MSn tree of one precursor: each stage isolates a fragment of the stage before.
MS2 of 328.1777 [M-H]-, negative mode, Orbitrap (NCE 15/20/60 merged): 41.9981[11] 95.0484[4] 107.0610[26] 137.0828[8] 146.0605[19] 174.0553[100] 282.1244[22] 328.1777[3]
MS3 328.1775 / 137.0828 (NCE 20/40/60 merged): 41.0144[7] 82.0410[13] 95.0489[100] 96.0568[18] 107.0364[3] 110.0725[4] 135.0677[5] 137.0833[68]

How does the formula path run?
C17H22N5O2-, minus C11H13NO2 gives C6H9N4-
Question: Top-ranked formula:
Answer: C17H23N5O2
Question: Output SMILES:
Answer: Cc1nc2n(n1)CCN(C(=O)NCc1ccc(C(C)(C)O)cc1)C2
